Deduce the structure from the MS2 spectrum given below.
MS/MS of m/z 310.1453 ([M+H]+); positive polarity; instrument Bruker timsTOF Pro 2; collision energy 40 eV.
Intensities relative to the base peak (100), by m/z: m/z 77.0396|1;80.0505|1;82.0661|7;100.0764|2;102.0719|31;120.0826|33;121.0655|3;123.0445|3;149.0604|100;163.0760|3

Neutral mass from [M+H]+: 310.1453 - 1.0073 = 309.1380 Da.
31 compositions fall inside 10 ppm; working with C16H20FNO4 (+1.3 ppm; RDBE 7).
What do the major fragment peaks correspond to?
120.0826 C5H11FNO+, loss of C11H10O3
102.0719 C5H9FN+, loss of C11H12O4
82.0661 C5H8N+, loss of C11H13FO4
Verdict: O=C(CCc1ccc2c(c1)OCCO2)N1CC(F)CC1CO (formula C16H20FNO4).
